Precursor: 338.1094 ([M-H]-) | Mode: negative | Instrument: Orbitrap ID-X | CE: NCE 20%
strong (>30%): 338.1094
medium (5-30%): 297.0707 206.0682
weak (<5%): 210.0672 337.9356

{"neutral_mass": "339.1179", "formula": "C13H17N5O6", "class": "Nucleosides, nucleotides, and analogues / Purine nucleosides", "groups": "alcohol, imidazole, pyrimidine", "smiles": "C=CCn1c(=O)n(C2OC(CO)C(O)C2O)c2[nH]c(N)nc(=O)c21"}
